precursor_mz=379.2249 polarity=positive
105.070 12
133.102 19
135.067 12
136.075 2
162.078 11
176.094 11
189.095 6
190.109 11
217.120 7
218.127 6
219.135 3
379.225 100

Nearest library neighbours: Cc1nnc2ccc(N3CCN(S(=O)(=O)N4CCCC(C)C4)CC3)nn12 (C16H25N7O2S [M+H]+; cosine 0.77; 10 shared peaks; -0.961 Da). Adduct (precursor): [M+H]+. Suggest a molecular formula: C21H26N6O. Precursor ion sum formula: C21H27N6O+. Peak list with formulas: 219.135 C10H15N6+; 217.120 C10H13N6+; 190.109 C9H12N5+; 176.094 C8H10N5+; 162.078 C7H8N5+; 135.067 C6H7N4+; 133.102 C10H13+. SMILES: Cc1ccc(C(C)(C)C(=O)N2CCN(c3ccc4nnc(C)n4n3)CC2)cc1. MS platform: Bruker timsTOF Pro 2. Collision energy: stepped 20/40/60 eV. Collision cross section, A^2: 195.5.
